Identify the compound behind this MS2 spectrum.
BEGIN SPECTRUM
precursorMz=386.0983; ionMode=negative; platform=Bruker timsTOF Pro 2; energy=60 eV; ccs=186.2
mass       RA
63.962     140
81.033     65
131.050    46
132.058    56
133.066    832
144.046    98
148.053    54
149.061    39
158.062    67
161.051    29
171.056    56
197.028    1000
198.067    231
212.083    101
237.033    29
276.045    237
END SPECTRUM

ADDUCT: [M-H]-
FORMULA: C19H18FN3O3S
GROUPS: aniline nitrogen; sulfonamide; benzene ring; pyrazole; aryl fluoride
SMILES: CC1Cc2cc(S(=O)(=O)Nc3ccnn3Cc3ccc(F)cc3)ccc2O1
NAME: N-{1-[(4-fluorophenyl)methyl]-1H-pyrazol-5-yl}-2-methyl-2,3-dihydro-1-benzofuran-5-sulfonamide
